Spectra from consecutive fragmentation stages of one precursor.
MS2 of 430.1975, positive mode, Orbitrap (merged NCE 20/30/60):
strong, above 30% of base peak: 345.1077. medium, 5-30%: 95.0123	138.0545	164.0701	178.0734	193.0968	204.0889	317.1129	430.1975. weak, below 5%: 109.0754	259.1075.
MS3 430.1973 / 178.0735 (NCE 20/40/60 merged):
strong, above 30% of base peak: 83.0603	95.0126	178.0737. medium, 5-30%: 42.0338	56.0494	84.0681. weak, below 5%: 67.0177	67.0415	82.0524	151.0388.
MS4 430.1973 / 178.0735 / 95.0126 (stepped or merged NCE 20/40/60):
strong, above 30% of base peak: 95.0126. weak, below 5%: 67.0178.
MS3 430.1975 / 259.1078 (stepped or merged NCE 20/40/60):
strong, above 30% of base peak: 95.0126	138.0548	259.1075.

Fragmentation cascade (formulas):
C22H28N3O6+, minus C13H18NO4 gives C9H10N2O2+, minus C4H7N2 gives C5H3O2+
C22H28N3O6+, minus C8H13NO3 gives C14H15N2O3+
- Fragmented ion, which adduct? [M+H]+
- From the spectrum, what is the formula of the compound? C22H27N3O6
- Structure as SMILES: O=C(COc1coc(CN2CCN(C(=O)c3ccco3)CC2)cc1=O)N1CCCCC1
